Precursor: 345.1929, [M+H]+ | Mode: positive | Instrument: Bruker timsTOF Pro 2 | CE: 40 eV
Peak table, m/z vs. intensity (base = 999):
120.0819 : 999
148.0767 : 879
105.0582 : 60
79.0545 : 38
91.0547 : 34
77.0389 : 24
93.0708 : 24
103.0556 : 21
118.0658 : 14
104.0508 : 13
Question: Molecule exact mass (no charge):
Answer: 344.1848
Question: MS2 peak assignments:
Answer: 148.0767 C9H10NO+, 120.0819 C8H10N+, 105.0582 C7H7N+, 91.0547 C7H7+, 79.0545 C6H7+
Question: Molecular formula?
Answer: C18H24N4O3
Question: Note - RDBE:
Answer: 9
Question: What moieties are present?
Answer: amide, aniline nitrogen, benzene ring, morpholine
Question: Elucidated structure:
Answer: CC(C)c1nnc(C2CN(C(=O)c3cccc(N(C)C)c3)CCO2)o1
